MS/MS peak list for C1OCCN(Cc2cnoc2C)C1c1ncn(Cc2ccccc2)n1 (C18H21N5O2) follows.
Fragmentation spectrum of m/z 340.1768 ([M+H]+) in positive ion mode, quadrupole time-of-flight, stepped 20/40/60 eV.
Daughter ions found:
(86.061, 14) [C4H8NO+] (91.055, 94) [C7H7+] (96.045, 16) [C5H6NO+] (160.088, 34) [C9H10N3+] (174.103, 2) [C10H12N3+] (181.098, 5) [C9H13N2O2+] (202.099, 6) [C11H12N3O+] (243.125, 16) [C13H15N4O+] (245.141, 100) [C13H17N4O+] (255.125, 3) [C14H15N4O+] (257.141, 6) [C14H17N4O+] (340.178, 47) [C18H22N5O2+]
Collision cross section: 181.8
